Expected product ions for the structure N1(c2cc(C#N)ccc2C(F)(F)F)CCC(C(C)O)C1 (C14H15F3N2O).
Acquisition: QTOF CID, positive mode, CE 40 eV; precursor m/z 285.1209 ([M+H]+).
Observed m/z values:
#1 mz=69.0699; int=0.09
#2 mz=152.0309; int=0.13
#3 mz=170.0216; int=0.19
#4 mz=177.0261; int=0.09
#5 mz=179.0423; int=0.53
#6 mz=197.0329; int=1.00
#7 mz=199.0480; int=0.09
#8 mz=205.0583; int=0.14
#9 mz=225.0641; int=0.12
#10 mz=237.0636; int=0.35
#11 mz=238.0705; int=0.31
#12 mz=267.1107; int=0.27
Ion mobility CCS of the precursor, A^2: 158.2
